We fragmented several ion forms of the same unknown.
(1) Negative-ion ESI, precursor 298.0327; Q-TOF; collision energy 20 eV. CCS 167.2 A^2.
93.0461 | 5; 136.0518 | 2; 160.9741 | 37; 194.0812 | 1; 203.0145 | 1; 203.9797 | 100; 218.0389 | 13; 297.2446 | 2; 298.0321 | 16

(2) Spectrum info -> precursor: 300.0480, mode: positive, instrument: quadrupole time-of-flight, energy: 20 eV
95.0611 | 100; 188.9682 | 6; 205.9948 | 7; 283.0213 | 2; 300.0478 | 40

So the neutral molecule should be 299.0400 from 298.0327 as [M-H]-; 299.0407 from 300.0480 as [M+H]+.
Question: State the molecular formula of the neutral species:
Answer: C11H13N3O3S2
Question: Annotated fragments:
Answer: from the [M+H]+ precursor, 205.9948 C6H8NO3S2+; 188.9682 C6H5O3S2+; 95.0611 C5H7N2+
Question: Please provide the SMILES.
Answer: CC(NC(=O)c1ccc(S(C)(=O)=O)s1)c1ncc[nH]1
